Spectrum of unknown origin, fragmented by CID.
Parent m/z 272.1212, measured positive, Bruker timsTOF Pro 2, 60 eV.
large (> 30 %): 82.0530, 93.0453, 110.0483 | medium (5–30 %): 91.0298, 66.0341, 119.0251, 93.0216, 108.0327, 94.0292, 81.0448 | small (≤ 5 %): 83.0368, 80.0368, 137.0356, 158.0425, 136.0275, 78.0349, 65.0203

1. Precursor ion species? [M+H]+
2. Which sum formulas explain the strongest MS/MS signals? 137.0356 C6H5N2O2+, 94.0292 C5H4NO+, 93.0453 C5H5N2+, 83.0368 C4H5NO+, 82.0530 C4H6N2+, 81.0448 C4H5N2+, 80.0368 C4H4N2+, 66.0341 C4H4N+
3. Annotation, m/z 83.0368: C4H5NO+
4. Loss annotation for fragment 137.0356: C6H11F2N
5. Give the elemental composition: C12H15F2N3O2
6. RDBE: 6
7. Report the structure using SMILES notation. O=C(NCC1CC1)Nc1cccc(OCC(F)F)n1
8. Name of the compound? 3-(cyclopropylmethyl)-1-[6-(2,2-difluoroethoxy)pyridin-2-yl]urea
